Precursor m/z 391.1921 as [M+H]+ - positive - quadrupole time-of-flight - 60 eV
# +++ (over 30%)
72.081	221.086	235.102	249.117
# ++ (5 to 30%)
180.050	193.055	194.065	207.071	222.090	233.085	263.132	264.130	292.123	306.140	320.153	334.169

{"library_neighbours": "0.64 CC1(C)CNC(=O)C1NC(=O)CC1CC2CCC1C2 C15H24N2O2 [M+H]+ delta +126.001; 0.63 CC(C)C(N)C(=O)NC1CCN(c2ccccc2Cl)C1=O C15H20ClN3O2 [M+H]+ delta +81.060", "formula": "C18H26N6O2S", "fragments": "249.117 C12H17N4S+; 235.102 C11H15N4S+; 221.086 C10H13N4S+; 193.055 C8H9N4S+; 72.081 C4H10N+", "smiles": "CC1CN(c2nc3c(c(N4CC(=O)N(C)C(C)C4)n2)SCC3)CC(=O)N1C"}
